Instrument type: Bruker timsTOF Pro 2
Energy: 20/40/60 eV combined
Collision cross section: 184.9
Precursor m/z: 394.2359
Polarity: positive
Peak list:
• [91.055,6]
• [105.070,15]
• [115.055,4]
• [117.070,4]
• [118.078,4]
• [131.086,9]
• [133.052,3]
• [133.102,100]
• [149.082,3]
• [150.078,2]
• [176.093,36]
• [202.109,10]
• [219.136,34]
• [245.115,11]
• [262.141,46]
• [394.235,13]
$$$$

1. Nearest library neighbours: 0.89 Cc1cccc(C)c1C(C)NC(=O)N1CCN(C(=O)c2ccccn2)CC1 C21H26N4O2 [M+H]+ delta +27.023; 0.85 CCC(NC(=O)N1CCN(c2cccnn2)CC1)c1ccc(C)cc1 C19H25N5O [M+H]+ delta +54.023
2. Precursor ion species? [M+H]+
3. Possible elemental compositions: C20H31F4NO2 (-1.2 ppm), C21H27N7O (+2.3 ppm), C16H27F4N7 (+5.6 ppm), C23H36ClNS (+7.4 ppm); 43 CHNOPSFCl formulas within 10 ppm
4. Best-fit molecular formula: C21H27N7O
5. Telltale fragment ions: 91.055 = benzyl/tropylium
6. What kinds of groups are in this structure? urea; benzene ring; piperazine; pyrazole; pyrimidine
7. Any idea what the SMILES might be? Cc1cc(C)cc(C(C)NC(=O)N2CCN(c3ncnc4c3cnn4C)CC2)c1
